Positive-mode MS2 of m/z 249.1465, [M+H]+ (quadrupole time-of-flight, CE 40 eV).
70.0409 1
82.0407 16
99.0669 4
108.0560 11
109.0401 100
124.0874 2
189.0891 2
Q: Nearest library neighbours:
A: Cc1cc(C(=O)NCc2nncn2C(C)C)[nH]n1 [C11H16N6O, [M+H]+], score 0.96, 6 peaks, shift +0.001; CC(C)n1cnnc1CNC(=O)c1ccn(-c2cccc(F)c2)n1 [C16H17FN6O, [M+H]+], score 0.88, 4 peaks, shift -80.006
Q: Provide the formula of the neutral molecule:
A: C11H16N6O
Q: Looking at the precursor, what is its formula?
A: C11H17N6O+
Q: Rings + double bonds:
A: 7
Q: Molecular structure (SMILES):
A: Cc1cc(C(=O)NCc2ncnn2C(C)C)[nH]n1
